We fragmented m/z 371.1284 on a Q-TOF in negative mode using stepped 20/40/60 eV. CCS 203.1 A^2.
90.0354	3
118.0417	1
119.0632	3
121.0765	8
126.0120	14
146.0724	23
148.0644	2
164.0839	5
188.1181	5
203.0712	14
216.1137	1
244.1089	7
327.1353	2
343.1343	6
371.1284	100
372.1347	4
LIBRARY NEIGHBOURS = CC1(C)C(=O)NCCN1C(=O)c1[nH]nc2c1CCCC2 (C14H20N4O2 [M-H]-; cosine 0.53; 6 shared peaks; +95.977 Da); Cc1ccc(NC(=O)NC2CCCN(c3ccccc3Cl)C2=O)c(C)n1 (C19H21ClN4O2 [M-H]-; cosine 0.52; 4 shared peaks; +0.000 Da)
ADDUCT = [M-H]-
FORMULA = C19H21ClN4O2
FRAGMENTS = 343.1343 C18H20ClN4O-, 244.1089 C13H14N3O2-, 146.0724 C8H8N3-, 126.0120 C6H5ClN-, 121.0765 C7H9N2-
SMILES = O=C(NC1CCCN(c2ccccc2Cl)C1=O)c1[nH]nc2c1CCCC2
